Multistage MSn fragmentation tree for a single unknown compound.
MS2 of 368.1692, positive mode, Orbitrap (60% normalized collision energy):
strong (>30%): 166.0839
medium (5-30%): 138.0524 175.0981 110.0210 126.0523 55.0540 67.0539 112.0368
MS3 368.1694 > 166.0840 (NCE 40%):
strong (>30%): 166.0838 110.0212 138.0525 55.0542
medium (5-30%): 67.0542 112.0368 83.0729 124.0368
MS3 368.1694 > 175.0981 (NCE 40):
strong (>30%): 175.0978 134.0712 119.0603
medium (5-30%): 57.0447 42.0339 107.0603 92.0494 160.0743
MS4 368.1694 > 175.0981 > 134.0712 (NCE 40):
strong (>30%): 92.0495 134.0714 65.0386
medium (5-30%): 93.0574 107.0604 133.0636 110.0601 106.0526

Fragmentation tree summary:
C17H21F3N5O+ -(C10H10N4O)-> C7H11F3N+
C17H21F3N5O+ -(C8H10F3NO)-> C9H11N4+ -(C2H3N)-> C7H8N3+
{"adduct": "[M+H]+", "formula": "C17H20F3N5O", "smiles": "c1(NC(=O)C2CCCN(CC(F)(F)F)C2)cccc(-c2ncn(C)n2)c1"}
